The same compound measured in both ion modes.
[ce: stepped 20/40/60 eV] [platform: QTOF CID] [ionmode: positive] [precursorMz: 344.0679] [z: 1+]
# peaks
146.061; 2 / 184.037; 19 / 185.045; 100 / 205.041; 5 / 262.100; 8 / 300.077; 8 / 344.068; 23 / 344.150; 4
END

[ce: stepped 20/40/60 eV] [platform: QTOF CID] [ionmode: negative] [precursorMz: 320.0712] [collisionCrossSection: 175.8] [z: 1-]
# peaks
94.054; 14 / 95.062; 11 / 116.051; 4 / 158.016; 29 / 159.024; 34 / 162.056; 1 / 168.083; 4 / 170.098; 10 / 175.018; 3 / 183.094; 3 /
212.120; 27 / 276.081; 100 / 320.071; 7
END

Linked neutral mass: 321.0787 from 344.0679 as [M+Na]+, 321.0785 from 320.0712 as [M-H]-
Formula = C14H15N3O4S
Fragments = from the [M+Na]+ precursor, 300.077 C13H15N3NaO2S+, 185.045 C9H8NNaO2+, 184.037 C9H7NNaO2+
Smiles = Cc1c(S(=O)(=O)N2CCc3cccc(C(=O)O)c32)cnn1C
